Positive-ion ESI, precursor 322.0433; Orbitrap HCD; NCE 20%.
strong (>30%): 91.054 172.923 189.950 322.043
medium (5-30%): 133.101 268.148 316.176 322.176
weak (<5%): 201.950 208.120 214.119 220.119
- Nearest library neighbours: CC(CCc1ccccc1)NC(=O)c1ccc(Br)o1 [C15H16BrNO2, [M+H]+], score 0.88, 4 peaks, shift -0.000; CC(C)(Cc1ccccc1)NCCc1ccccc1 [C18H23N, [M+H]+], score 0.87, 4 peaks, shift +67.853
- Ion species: [M+H]+
- Proposed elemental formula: C15H16BrNO2
- Ion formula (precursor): C15H17BrNO2+
- SMILES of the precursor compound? O=C(NCCCCc1ccccc1)c1ccc(Br)o1
